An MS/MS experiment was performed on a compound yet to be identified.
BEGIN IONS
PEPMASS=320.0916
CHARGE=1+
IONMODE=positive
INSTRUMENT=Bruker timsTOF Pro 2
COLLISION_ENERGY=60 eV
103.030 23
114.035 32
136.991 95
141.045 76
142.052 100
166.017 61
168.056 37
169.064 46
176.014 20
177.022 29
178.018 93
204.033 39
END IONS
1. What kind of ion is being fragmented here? [M+H]+
2. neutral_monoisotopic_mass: 319.0836
3. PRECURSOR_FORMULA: C14H15ClN5O2+
4. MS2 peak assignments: 204.033 C10H7ClN3+, 178.018 C8H5ClN3+, 168.056 C10H6N3+, 166.017 C7H5ClN3+, 136.991 C6H2ClN2+
5. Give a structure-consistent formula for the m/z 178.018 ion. C8H5ClN3+
6. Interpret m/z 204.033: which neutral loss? C4H8N2O2
7. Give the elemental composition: C14H14ClN5O2
8. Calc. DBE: 10
9. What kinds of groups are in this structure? alcohol, nitrile, pyridine, pyrrolidine, pyrazole, aryl chloride
10. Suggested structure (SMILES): c1nn(C)cc1OC1CN(c2ncc(C#N)cc2Cl)CC1O
11. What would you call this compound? 5-chloro-6-[(3R,4R)-3-hydroxy-4-[(1-methyl-1H-pyrazol-4-yl)oxy]pyrrolidin-1-yl]pyridine-3-carbonitrile
